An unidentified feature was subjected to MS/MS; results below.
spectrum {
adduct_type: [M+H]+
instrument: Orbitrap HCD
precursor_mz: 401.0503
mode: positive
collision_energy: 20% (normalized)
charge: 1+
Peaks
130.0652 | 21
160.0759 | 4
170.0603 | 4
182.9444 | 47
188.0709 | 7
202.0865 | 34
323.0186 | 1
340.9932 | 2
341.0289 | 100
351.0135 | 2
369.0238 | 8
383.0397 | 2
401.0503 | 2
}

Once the [M+H]+ adduct is accounted for, M = 401.0503 - 1.0073 = 400.0430 Da.
Elemental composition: C19H17BrN2O3, +1.9 ppm, RDBE 12.
Explained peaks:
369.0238 C18H14BrN2O2+, loss of methanol (CH4O)
341.0289 C17H14BrN2O+, loss of C2H4O2
202.0865 C12H12NO2+, loss of C7H6BrNO
188.0709 C11H10NO2+, loss of C8H8BrNO
182.9444 C7H4BrO+, loss of C12H14N2O2
170.0603 C11H8NO+, loss of C8H10BrNO2
160.0759 C10H10NO+, loss of C9H8BrNO2
130.0652 C9H8N+, loss of C10H10BrNO3; indolylmethyl (quinolinium)
Compound: COC(=O)C(Cc1c[nH]c2ccccc12)NC(=O)c1ccc(Br)cc1; Formula: C19H17BrN2O3
